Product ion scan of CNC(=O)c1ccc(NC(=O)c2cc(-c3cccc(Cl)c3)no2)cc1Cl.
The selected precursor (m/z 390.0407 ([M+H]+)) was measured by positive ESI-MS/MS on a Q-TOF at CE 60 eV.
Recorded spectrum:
abundant [> 30 %]: 110.9999, 123.9951, 150.0107, 178.0053, 179.9852
less abundant [5–30 %]: 75.0233, 98.9999, 123.0000, 126.0107, 154.0055, 155.0373
low abundance [≤ 5 %]: 74.0156, 90.0339, 114.0343, 125.0154, 136.9794, 139.0058, 151.9899, 154.9898, 193.0166
Ion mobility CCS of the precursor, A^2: 201.2
